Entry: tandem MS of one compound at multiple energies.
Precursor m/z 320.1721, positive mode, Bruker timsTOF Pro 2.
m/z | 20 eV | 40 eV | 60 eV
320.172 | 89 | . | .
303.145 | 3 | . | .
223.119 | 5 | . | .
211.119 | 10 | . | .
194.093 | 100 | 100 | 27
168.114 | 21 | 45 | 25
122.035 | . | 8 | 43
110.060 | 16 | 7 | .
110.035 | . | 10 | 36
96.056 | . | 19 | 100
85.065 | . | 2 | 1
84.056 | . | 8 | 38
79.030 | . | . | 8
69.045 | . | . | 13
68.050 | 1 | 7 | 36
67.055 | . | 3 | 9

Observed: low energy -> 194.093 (C9H12N3O2+) base peak; high energy -> 96.056 (C4H6N3+) base peak.
ADDUCT	[M+H]+
FRAGMENTS	211.119 C9H15N4O2+; 194.093 C9H12N3O2+; 168.114 C8H14N3O+; 122.035 C5H4N3O+; 110.060 C6H8NO+; 110.035 C4H4N3O+; 96.056 C4H6N3+; 84.056 C3H6N3+
FORMULA	C15H21N5O3
SMILES	Cc1noc(C)c1CNC(=O)Nc1ccnn1CC1CCOC1
